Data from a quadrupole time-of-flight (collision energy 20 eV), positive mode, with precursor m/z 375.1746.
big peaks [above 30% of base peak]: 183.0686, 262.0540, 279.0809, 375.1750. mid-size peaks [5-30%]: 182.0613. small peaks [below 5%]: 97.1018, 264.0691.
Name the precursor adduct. [M+H]+. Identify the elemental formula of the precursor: C20H27N2O3S+. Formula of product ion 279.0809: C13H15N2O3S+. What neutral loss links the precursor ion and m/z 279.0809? C7H12. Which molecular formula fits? C20H26N2O3S. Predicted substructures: secondary amine, benzene ring, pyridine. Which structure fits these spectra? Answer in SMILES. CC(NCc1cccnc1Oc1cccc(S(C)(=O)=O)c1)C1CCCC1.
